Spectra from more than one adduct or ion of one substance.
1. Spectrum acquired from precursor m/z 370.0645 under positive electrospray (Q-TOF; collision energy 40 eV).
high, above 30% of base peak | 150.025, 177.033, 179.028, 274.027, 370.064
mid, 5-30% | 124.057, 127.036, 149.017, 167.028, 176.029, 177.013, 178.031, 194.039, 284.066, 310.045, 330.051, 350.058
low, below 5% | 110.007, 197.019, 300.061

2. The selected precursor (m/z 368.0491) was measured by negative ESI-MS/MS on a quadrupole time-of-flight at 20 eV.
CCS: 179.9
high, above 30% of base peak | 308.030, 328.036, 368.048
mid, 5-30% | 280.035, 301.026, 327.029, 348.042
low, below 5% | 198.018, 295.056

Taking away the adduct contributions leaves 369.0572 from 370.0645 as [M+H]+; 369.0564 from 368.0491 as [M-H]-.
Q: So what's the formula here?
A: C16H11F4N3OS
Q: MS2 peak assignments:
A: from the [M-H]- precursor, 348.042 C16H9F3N3OS-, 328.036 C16H8F2N3OS-, 308.030 C16H7FN3OS-, 280.035 C15H7FN3S-
Q: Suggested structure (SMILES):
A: Cc1nsc2ncc(C(=O)NC(c3ccc(F)cc3)C(F)(F)F)cc12
